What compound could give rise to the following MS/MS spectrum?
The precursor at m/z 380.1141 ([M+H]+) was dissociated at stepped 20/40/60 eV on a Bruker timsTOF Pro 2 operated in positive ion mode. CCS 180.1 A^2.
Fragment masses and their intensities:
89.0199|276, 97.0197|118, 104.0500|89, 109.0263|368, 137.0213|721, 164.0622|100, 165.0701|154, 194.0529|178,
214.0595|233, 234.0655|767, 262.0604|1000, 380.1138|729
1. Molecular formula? C17H13F4N5O
2. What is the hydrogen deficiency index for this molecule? 12
3. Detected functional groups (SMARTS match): aniline nitrogen, benzene ring, pyrrolidine, trifluoromethyl, aryl fluoride
4. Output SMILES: Fc1cnc(N2CCC(c3nc(-c4ccccc4)no3)(C(F)(F)F)C2)cn1
